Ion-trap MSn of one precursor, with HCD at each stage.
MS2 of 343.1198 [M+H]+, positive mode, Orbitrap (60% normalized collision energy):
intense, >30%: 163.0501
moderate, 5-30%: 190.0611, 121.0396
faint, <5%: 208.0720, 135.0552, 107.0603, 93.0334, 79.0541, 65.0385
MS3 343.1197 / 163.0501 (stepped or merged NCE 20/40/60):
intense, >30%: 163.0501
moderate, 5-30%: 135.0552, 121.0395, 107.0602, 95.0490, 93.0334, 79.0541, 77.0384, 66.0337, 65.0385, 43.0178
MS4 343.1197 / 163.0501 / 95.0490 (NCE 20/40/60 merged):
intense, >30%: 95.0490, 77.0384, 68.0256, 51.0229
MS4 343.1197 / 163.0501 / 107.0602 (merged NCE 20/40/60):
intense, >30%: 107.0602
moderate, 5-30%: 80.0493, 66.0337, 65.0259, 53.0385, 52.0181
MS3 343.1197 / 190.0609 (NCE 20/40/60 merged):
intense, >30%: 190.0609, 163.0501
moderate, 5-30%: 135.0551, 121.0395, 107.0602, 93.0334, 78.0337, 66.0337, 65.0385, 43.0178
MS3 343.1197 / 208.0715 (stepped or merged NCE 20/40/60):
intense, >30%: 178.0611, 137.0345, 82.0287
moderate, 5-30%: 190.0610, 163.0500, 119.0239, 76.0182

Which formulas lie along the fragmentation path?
C17H16FN4O3+, minus C8H8FNO gives C9H8N3O2+
{"formula": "C17H15FN4O3", "name": "N-(2-FLUORO-5-METHYLPHENYL)-2-[5-(5-METHYL-1,3,4-OXADIAZOL-2-YL)-2-OXO-1,2-DIHYDROPYRIDIN-1-YL]ACETAMIDE", "smiles": "Cc1ccc(F)c(NC(=O)Cn2cc(-c3nnc(C)o3)ccc2=O)c1"}
